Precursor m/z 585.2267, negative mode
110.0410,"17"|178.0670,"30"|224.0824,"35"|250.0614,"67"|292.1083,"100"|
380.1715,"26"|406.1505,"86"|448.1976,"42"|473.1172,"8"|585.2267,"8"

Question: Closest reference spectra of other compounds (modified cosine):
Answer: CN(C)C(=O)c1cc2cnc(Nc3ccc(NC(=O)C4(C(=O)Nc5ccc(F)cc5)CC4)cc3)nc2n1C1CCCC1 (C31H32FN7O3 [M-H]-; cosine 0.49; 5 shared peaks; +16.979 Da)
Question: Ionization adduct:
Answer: [M-H]-
Question: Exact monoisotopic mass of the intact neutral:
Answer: 586.2340
Question: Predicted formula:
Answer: C31H31FN6O5
Question: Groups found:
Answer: amide, tertiary amine, benzene ring, pyridine, morpholine, aryl fluoride
Question: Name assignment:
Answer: Tyrosine kinase inhibitor
Question: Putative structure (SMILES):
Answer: O=C(NCCN1CCOCC1)c1cc2c(Oc3ccc(NC(=O)C4(C(=O)Nc5ccc(F)cc5)CC4)cc3)ccnc2[nH]1
Question: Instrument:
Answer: Orbitrap ID-X
Question: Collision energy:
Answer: 45% (normalized)
